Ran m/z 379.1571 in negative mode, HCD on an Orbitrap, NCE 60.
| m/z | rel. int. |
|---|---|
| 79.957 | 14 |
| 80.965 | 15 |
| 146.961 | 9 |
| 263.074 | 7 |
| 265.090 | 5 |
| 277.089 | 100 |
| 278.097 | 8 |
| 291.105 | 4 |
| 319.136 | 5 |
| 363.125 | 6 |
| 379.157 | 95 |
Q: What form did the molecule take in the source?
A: [M-H]-
Q: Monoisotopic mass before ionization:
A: 380.1657
Q: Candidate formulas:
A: C18H27F3O3S (+2.8 ppm), C20H28O5S (-3.6 ppm), C15H27Cl2FN6 (-3.8 ppm); 45 CHNOPSFCl formulas within 5 ppm
Q: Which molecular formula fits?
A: C20H28O5S
Q: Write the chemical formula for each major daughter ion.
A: 363.125 C19H23O5S-; 319.136 C18H23O3S-; 278.097 C15H18O3S-; 277.089 C15H17O3S-; 265.090 C14H17O3S-; 263.074 C14H15O3S-; 80.965 HO3S-; 79.957 O3S-
Q: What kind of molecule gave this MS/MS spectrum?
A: Lipids and lipid-like molecules > Prenol lipids > Diterpenoids
Q: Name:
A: Ecabet
Q: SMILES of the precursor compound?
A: C1CCC(C)(C(=O)O)C2CCc3cc(C(C)C)c(S(=O)(=O)O)cc3C12C
